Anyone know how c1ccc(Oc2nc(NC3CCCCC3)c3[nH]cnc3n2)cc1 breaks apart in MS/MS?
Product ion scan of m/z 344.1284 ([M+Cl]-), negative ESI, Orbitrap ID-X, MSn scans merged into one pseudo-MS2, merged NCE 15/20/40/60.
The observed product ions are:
41.9983; 8%
64.0065; 6%
92.0504; 4%
93.0344; 4%
117.0457; 7%
131.0235; 26%
133.0154; 9%
181.0517; 22%
182.0595; 45%
225.0651; 5%
226.0727; 4%
308.1503; 100%
